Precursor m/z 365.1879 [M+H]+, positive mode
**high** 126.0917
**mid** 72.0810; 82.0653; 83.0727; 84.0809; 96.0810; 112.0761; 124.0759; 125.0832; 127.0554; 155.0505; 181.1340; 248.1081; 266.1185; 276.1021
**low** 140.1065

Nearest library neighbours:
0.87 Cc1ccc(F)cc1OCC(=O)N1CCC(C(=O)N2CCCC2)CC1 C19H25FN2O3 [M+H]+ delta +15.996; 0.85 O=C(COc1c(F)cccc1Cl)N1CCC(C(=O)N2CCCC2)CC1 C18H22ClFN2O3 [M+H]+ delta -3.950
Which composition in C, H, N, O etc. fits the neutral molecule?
C19H25FN2O4
Peak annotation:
155.0505 C8H8FO2+; 126.0917 C7H12NO+; 72.0810 C4H10N+
Precursor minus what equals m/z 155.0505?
C11H18N2O2
Indicative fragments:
84.0809 = tetrahydropyridinium (piperidine type)
Enter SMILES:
COc1ccc(OCC(=O)N2CCC(C(=O)N3CCCC3)CC2)cc1F
Instrument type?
Bruker timsTOF Pro 2
Which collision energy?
40 eV
Collision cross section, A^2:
189.5
